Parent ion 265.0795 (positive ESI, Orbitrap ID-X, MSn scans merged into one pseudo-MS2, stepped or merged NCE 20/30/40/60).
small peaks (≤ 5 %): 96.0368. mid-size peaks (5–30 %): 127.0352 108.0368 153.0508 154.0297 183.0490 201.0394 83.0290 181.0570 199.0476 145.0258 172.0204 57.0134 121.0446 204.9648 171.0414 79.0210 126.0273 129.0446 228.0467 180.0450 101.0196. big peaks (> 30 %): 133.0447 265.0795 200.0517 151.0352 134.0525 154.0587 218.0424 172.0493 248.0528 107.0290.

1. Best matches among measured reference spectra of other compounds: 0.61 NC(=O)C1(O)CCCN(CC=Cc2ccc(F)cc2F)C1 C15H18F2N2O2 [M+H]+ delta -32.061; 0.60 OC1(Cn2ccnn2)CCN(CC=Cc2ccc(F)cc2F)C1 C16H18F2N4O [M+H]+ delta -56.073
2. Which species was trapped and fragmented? [M+H]+
3. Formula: C10H11F3N2O3
4. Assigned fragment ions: 248.0528 C10H9F3NO3+, 218.0424 C9H7F3NO2+, 200.0517 C9H8F2NO2+, 172.0493 C9H7F3+, 154.0297 C7H5FNO2+
5. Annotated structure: CC(N)(c1cc([N+](=O)[O-])ccc1F)C(F)(F)CO
